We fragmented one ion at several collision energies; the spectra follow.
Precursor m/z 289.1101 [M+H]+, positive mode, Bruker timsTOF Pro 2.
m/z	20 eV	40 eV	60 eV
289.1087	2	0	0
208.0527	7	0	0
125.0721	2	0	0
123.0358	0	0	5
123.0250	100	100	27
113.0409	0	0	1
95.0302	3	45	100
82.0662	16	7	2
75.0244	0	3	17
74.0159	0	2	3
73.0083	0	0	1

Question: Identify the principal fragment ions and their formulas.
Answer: 95.0302 C6H4F+, 82.0662 C5H8N+
Question: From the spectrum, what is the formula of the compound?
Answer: C14H13FN4O2
Question: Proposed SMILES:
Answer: CCC(CC#N)NC(=O)c1noc(-c2ccc(F)cc2)n1
